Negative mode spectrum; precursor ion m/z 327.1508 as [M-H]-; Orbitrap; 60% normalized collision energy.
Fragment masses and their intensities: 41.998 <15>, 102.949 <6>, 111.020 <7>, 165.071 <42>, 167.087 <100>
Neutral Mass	328.1587
Formula	C19H21FN2O2
Fragments	167.087 C13H11-, 165.071 C13H9-, 111.020 C4H3N2O2-, 41.998 CNO-
Diagnostic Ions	41.998 = cyanate
Smiles	CC(NC(=O)C(c1ccccc1)c1ccccc1)C(=O)NCCF
